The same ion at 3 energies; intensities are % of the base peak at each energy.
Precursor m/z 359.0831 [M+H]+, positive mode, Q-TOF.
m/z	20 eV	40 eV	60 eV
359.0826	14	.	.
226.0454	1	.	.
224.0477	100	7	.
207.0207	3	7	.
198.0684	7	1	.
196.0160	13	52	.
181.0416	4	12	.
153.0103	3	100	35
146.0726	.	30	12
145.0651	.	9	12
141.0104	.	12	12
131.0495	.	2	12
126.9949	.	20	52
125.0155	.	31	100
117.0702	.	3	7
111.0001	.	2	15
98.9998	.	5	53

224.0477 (C11H11ClNO2+) dominates at low energy and 125.0155 (C7H6Cl+) at high energy.
Give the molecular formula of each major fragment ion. 224.0477 C11H11ClNO2+, 196.0160 C9H7ClNO2+, 181.0416 C10H10ClO+, 153.0103 C8H6ClO+, 145.0651 C10H9O+, 141.0104 C7H6ClO+, 131.0495 C9H7O+, 126.9949 C6H4ClO+. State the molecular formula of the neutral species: C15H19ClN2O4S. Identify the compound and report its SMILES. O=C(NC1CCS(=O)(=O)C1)N1CCC(Oc2ccc(Cl)cc2)C1.
